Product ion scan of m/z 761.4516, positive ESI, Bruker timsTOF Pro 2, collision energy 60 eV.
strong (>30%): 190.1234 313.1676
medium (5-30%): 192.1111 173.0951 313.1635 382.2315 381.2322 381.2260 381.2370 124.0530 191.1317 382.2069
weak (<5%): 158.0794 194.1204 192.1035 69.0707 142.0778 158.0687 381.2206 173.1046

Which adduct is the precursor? [2M+H]+
Monoisotopic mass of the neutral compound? 380.2212
Provide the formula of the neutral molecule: C22H28N4O2
Assign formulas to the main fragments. 313.1676 C17H21N4O2+; 190.1234 C12H16NO+; 124.0530 C5H6N3O+
Give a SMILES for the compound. COc1ccc2c(c1)C1(CC1)CN(C(=O)Nc1cc(C)n(C(C)C3CC3)n1)C2
